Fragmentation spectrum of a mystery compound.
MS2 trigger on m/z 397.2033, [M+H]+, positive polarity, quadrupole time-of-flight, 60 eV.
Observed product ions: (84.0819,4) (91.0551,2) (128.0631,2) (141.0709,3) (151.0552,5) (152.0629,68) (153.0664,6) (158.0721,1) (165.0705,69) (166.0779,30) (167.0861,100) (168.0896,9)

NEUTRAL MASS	396.1950
PRECURSOR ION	C25H25N4O+
FRAGMENTS	167.0861 C13H11+, 166.0779 C13H10+, 165.0705 C13H9+, 84.0819 C5H10N+
DIAGNOSTIC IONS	91.0551 = benzyl/tropylium, 84.0819 = tetrahydropyridinium (piperidine type)
FORMULA	C25H24N4O
RDBE	16
GROUPS	amide; aniline nitrogen; nitrile; benzene ring; pyridine; piperidine
SMILES	N#Cc1ccc(NC2CCN(C(=O)C(c3ccccc3)c3ccccc3)CC2)nc1
NAME	6-{[1-(2,2-diphenylacetyl)piperidin-4-yl]amino}pyridine-3-carbonitrile
